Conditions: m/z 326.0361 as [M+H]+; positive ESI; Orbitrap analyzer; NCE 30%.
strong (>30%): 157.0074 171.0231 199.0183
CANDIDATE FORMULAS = C13H12ClN3O3S (+0.1 ppm), C12H9F5NO2P (-0.9 ppm), C7H15F3N3O2PS2 (-2.2 ppm), C11H8FN5O4S (+2.2 ppm), C9H10F6NO3P (-4.4 ppm); 50 CHNOPSFCl formulas within 5 ppm
FORMULA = C13H12ClN3O3S
FRAGMENTS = 171.0231 C6H7N2O2S+; 157.0074 C5H5N2O2S+
SMILES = O=C(CSCc1cc(=O)[nH]c(=O)[nH]1)Nc1ccc(Cl)cc1
